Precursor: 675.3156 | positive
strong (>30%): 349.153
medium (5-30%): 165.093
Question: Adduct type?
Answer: [2M+Na]+
Question: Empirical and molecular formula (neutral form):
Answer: C19H22N2O3
Question: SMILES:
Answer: COc1ccc(C(C)NC(=O)N2Cc3ccccc3C2)c(OC)c1
Question: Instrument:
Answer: Bruker timsTOF Pro 2
Question: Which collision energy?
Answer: 20/40/60 eV combined
Question: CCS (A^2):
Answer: 259.2
